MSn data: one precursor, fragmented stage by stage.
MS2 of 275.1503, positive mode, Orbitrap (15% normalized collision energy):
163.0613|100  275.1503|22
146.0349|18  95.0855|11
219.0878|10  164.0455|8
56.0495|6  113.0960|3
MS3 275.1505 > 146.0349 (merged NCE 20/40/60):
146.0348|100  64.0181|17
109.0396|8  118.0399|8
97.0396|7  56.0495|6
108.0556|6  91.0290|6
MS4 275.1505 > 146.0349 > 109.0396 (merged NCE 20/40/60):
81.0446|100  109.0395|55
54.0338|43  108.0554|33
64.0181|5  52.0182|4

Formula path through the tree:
C14H19N4O2+ -(C7H15NO)-> C7H4N3O+
1. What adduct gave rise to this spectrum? [M+H]+
2. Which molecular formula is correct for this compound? C14H18N4O2
3. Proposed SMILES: CC1(C)CC(NC(=O)c2cnn3cccnc23)CCO1
